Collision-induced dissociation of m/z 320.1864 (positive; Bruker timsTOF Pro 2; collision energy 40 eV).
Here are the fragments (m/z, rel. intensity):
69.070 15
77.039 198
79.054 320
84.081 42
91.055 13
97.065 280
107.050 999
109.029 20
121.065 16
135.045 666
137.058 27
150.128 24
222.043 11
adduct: [M+H]+
neutral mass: 319.1784
formula: C18H25NO4
groups: amide; morpholine; furan
smiles: CC1(C)CN(C(=O)c2ccoc2C2CC2)CC2(CCCOC2)O1
